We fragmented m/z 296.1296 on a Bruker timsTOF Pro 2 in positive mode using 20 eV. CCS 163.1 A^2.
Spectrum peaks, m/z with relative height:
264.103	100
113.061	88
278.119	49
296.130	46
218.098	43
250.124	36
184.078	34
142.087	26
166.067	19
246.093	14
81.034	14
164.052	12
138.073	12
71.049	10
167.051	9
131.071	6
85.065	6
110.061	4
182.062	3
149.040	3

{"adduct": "[M+H]+", "formula": "C15H18FNO4", "name": "2-(4-fluorophenyl)-3-[(3-methoxycyclobutyl)formamido]propanoic acid", "smiles": "COC1CC(C(=O)NCC(C(=O)O)c2ccc(F)cc2)C1"}
